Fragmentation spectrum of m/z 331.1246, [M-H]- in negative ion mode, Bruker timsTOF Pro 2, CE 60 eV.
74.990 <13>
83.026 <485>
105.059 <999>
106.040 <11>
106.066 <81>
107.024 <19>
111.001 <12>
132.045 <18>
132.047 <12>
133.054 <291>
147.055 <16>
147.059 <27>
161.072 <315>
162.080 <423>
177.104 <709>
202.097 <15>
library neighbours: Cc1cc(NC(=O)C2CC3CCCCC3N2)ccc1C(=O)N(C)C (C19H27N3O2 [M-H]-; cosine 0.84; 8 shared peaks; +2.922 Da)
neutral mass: 332.1307
formula: C16H20N4O2S
fragments: 177.104 C10H13N2O-; 162.080 C9H10N2O-; 105.059 C7H7N-
smiles: CC(=O)Nc1nc(CNc2ccc(C(=O)N(C)C)c(C)c2)cs1
